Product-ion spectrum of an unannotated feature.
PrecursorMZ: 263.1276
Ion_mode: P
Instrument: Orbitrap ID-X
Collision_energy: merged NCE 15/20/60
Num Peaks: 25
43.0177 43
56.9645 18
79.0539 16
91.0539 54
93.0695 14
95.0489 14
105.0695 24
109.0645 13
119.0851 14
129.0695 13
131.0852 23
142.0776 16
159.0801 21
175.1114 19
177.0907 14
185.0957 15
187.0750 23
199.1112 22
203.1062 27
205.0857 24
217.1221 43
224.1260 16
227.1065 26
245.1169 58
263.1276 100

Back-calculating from [M+H-H2O]+, 263.1276 + 17.0033 yields a neutral mass of 280.1309 Da.
Q: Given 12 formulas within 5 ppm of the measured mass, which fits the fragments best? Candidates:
C13H22F2O2S +0.1 ppm, 48%
C15H20O5 -0.7 ppm, 90%
C9H21N4O4P +3.0 ppm, 68%
C8H20N6O3S -3.1 ppm, 69%
C8H17FN6O4 +4.8 ppm, 68%
The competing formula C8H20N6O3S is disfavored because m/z 131.0852, explained by C15H20O5 as C10H11+, is not a subformula ion of it.
Most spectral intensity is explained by C15H20O5; it sits at -0.7 ppm with RDBE 6.
Consistent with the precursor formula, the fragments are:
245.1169 C15H17O3+, loss of water (H2O)
227.1065 C15H15O2+, loss of two waters (H4O2)
217.1221 C14H17O2+, loss of formic acid (or H2O + CO) (CH2O2)
203.1062 C13H15O2+, loss of C2H4O2
43.0177 C2H3O+, loss of C13H16O3
Likely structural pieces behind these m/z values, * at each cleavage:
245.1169 *C1(C)CCC2C(C)CCC3C(=C)C(=O)OC(O1)C32*
This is Artemisitene (C15H20O5): C=C1C(=O)OC2OC3(C)CCC4C(C)CCC1C24OO3
Which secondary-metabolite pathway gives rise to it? Terpenoids > Sesquiterpenoids
